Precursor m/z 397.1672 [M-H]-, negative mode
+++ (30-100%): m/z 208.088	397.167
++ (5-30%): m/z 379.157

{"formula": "C24H22N4O2", "precursor_ion": "C24H21N4O2-", "fragments": "379.157 C24H19N4O-, 208.088 C13H10N3-", "rdbe": "16", "smiles": "O=C(CCCNC(=O)c1ccccc1)Nc1ccccc1-c1nc2ccccc2[nH]1", "name": "N-[2-(1H-1,3-benzodiazol-2-yl)phenyl]-4-(phenylformamido)butanamide", "instrument": "Bruker timsTOF Pro 2", "collision_energy": "20/40/60 eV combined", "ccs": "190.6"}
